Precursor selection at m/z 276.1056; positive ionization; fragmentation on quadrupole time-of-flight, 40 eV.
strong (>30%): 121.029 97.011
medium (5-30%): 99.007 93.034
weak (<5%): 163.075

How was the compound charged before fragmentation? [M+H]+
What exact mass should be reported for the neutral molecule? 275.0980
Formula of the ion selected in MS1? C15H18NO2S+
Which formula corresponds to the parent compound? C15H17NO2S
Rings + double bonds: 8
Putative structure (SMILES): C(NC(=O)c1ccc(OC(C)C)cc1)c1cccs1
Identified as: 4-(propan-2-yloxy)-N-[(thiophen-2-yl)methyl]benzamide
